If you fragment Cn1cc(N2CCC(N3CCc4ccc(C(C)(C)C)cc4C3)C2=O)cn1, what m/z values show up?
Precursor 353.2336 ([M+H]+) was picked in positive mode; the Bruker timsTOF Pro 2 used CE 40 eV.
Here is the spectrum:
intense (> 30 %): [110.0717 [C5H8N3+] / 164.0824 [C8H10N3O+] / 193.1090 [C9H13N4O+] / 216.1752 [C15H22N+]]
moderate (5–30 %): [160.1132 [C11H14N+] / 161.1331 [C12H17+] / 165.1141 [C8H13N4+] / 174.1285 [C12H16N+] / 189.1520 [C13H19N+] / 297.1718 [C17H21N4O+] / 353.2342 [C21H29N4O+]]
faint (≤ 5 %): [108.0562 [C5H6N3+] / 122.0719 [C6H8N3+] / 124.0873 [C6H10N3+] / 134.0969 [C9H12N+] / 136.0515 [C6H6N3O+] / 136.0877 [C7H10N3+] / 188.1441 [C13H18N+] / 228.1756 [C16H22N+] / 351.2180]
CCS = 198.0
